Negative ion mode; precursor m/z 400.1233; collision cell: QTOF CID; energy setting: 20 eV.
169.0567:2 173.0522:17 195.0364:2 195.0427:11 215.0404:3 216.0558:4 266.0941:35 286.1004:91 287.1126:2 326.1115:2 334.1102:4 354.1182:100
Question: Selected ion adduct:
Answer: [M+HCOO]-
Question: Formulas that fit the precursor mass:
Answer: C15H24F3NOS2 (-0.1 ppm), C15H16F3N5O2 (-1.4 ppm), C11H23FN5O3PS (+2.2 ppm), C10H22FN7O2S2 (-2.7 ppm), C8H21F4N7S2 (+4.2 ppm); 76 CHNOPSFCl formulas within 10 ppm
Question: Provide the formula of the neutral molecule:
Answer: C15H16F3N5O2
Question: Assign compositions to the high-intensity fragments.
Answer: 354.1182 C15H15F3N5O2-; 334.1102 C15H14F2N5O2-
Question: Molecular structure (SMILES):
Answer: O=C(Nc1ccccc1NCC(F)(F)F)c1cn(C2CCOC2)nn1
